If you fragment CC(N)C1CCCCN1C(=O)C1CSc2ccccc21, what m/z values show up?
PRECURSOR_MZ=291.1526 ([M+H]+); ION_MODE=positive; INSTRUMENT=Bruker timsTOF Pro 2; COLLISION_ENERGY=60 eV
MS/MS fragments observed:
91.054 [999] [C7H7+]
135.027 [760] [C8H7S+]
112.113 [222] [C7H14N+]
84.081 [155] [C5H10N+]
95.086 [96] [C7H11+]
67.054 [91] [C5H7+]
137.024 [46]
82.065 [44] [C5H8N+]
93.070 [44] [C7H9+]
70.066 [35] [C4H8N+]
65.039 [32] [C5H5+]
77.039 [28] [C6H5+]
96.081 [26] [C6H10N+]
97.089 [24] [C6H11N+]
134.019 [23] [C8H6S+]
